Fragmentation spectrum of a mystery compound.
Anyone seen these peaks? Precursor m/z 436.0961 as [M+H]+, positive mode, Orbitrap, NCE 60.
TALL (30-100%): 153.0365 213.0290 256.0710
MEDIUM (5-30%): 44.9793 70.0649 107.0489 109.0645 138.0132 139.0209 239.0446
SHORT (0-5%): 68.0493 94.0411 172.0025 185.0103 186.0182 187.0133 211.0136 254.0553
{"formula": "C20H19F2N3O2S2", "smiles": "COc1ccc(SCC(=O)N2CCN(c3nc4c(F)cc(F)cc4s3)CC2)cc1"}
